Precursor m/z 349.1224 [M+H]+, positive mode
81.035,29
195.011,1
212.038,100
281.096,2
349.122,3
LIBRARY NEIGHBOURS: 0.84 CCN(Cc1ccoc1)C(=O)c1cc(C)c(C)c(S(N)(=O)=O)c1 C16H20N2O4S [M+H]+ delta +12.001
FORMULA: C17H20N2O4S
SMILES: Cc1cc(C)c(S(N)(=O)=O)cc1C(=O)N(Cc1ccco1)C1CC1
INSTRUMENT: Bruker timsTOF Pro 2
COLLISION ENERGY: 20 eV
CCS: 179.5
